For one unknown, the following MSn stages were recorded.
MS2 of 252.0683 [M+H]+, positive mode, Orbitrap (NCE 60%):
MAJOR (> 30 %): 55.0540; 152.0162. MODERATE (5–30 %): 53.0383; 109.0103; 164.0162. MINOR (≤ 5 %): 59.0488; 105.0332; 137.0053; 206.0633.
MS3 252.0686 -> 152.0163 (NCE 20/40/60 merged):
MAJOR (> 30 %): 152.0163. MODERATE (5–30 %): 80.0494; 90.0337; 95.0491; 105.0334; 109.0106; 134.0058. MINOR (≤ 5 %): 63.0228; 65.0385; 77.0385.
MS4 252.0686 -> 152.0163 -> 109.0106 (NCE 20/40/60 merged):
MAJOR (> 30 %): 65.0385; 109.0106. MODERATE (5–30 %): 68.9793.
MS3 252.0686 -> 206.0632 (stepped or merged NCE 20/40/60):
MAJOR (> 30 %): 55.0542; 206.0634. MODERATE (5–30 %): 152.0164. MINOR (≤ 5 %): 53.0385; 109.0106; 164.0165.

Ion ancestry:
C12H14NO3S+ -(C5H8O2)-> C7H6NOS+ -(CHNO)-> C6H5S+
C12H14NO3S+ -(CH2O2)-> C11H12NOS+
Formula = C12H13NO3S
Smiles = CC(C)C(C(=O)O)n1sc2ccccc2c1=O
